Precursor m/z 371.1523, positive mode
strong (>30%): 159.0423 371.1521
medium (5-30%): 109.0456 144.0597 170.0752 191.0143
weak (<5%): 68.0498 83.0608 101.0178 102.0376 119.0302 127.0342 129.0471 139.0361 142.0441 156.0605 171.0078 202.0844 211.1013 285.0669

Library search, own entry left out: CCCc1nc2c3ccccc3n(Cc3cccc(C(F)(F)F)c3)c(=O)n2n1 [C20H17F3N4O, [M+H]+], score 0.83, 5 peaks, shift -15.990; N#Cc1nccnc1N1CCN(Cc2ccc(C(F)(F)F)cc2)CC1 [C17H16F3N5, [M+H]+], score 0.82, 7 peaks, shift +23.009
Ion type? [M+H]+
Write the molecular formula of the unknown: C17H21F3N4S
Annotated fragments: 159.0423 C8H6F3+, 144.0597 C5H10N3S+, 109.0456 C7H6F+
From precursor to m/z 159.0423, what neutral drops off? C9H16N4S
SMILES: CC(C)c1nsc(N2CCN(Cc3ccc(C(F)(F)F)cc3)CC2)n1
Which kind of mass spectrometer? Bruker timsTOF Pro 2
Collision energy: 20/40/60 eV combined
CCS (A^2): 193.4
